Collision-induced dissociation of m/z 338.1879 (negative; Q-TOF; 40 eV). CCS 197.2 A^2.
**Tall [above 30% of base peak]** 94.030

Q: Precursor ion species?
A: [M-H]-
Q: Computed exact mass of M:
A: 339.1947
Q: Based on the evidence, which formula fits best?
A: C20H25N3O2
Q: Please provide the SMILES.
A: Cc1ccc(CN2CCC(CNC(=O)c3cccc(=O)[nH]3)CC2)cc1
